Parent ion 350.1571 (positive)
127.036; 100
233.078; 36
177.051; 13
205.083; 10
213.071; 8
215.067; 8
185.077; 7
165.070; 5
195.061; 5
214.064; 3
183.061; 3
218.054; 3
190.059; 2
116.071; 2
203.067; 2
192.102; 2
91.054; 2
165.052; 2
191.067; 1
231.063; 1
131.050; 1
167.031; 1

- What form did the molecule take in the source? [M+H]+
- State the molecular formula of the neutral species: C19H21F2NO3
- For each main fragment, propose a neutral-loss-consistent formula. 233.078 C14H11F2O+, 215.067 C14H9F2+, 213.071 C14H10FO+, 205.083 C13H11F2+, 195.061 C14H8F+, 185.077 C13H10F+, 127.036 C7H5F2+
- Which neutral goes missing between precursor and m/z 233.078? C5H11NO2
- Best-matching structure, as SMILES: OCC1CC(O)CN1Cc1cccc(OCc2ccc(F)cc2F)c1
- Best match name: (3S,5S)-1-({3-[(2,4-difluorophenyl)methoxy]phenyl}methyl)-5-(hydroxymethyl)pyrrolidin-3-ol
- MS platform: Bruker timsTOF Pro 2
- Which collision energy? 40 eV
- Collision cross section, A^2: 179.6
